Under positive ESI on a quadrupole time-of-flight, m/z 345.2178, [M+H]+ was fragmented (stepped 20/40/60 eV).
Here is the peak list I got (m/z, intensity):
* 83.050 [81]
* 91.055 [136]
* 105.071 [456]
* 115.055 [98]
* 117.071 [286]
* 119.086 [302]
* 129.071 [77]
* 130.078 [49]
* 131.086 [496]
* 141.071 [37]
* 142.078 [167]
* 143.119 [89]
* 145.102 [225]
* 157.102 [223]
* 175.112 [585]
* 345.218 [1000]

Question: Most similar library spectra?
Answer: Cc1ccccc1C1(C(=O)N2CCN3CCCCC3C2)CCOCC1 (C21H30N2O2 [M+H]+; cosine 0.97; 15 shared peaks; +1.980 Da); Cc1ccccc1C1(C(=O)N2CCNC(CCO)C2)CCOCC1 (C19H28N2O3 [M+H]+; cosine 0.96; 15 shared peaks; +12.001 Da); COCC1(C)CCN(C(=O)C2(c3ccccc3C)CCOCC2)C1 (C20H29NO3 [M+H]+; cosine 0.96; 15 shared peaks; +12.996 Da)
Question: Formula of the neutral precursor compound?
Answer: C20H28N2O3
Question: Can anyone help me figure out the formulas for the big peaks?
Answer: 175.112 C12H15O+; 131.086 C10H11+; 119.086 C9H11+; 117.071 C9H9+; 105.071 C8H9+
Question: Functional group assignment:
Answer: amide; tertiary amine; benzene ring; morpholine; pyrrolidine
Question: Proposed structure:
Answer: C1CC(C(=O)N2CC3OCCN(C)C3C2)(c2ccccc2C)CCO1
